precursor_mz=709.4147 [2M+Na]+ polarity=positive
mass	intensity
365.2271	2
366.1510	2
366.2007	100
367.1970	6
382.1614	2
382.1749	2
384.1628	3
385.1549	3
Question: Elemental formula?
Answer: C17H25N7O
Question: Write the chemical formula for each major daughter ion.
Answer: 366.2007 C17H25N7NaO+
Question: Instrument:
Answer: Bruker timsTOF Pro 2
Question: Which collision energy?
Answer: 20 eV
Question: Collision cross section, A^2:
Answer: 264.7
